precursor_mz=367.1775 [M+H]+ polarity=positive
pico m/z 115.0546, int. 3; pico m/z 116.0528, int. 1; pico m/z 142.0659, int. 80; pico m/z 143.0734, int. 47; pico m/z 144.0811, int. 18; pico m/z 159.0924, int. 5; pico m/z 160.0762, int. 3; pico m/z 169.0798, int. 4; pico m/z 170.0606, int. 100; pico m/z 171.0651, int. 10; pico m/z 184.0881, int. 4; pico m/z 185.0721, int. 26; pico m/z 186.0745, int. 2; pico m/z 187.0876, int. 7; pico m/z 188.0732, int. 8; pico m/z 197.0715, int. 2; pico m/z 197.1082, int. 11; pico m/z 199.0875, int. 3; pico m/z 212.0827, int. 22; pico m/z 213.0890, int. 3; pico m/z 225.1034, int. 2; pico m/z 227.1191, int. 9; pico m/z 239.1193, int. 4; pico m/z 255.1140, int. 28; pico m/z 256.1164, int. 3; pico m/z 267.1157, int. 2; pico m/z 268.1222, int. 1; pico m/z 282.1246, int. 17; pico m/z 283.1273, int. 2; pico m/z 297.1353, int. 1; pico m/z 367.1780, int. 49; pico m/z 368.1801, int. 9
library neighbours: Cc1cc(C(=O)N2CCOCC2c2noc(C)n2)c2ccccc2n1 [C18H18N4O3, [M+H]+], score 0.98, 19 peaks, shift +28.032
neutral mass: 366.1692
formula: C20H22N4O3
smiles: Cc1cc(C(=O)N2CCOCC2c2noc(C(C)C)n2)c2ccccc2n1
instrument: Bruker timsTOF Pro 2
collision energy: 40 eV
ccs: 193.6
